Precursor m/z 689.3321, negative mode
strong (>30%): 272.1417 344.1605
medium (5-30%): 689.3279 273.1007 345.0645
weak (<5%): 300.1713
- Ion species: [2M-H]-
- Which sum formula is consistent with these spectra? C18H23N3O4
- Label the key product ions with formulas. 344.1605 C18H22N3O4-; 272.1417 C15H18N3O2-
- Deduced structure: Cc1ccc(NC(=O)c2cc(C(C)C)nn2C)cc1OC(C)C(=O)O
- Instrument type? Bruker timsTOF Pro 2
- Energy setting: stepped 20/40/60 eV
- Collision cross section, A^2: 253.3
